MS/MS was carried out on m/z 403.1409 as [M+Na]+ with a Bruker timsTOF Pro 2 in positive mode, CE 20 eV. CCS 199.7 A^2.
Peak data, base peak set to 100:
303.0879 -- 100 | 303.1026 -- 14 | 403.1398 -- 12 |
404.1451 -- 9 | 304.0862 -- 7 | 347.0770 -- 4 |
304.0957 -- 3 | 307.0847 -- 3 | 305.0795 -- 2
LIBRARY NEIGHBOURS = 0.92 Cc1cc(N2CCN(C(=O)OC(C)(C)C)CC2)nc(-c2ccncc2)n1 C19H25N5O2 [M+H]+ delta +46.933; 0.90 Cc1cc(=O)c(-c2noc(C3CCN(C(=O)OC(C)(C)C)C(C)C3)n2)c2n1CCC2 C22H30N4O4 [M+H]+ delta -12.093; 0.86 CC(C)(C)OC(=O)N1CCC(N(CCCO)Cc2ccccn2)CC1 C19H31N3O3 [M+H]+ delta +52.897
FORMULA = C19H25ClN2O4
FRAGMENTS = 347.0770 C15H17ClN2NaO4+; 303.0879 C14H17ClN2NaO2+
NEUTRAL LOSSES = C4H8 (butene) to 347.0770; C5H8O2 (a Boc group, as isobutene + CO2) to 303.0879
SMILES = CC(C)(C)OC(=O)N1CCC2(CC1)CCN2C(=O)c1ccc(O)c(Cl)c1
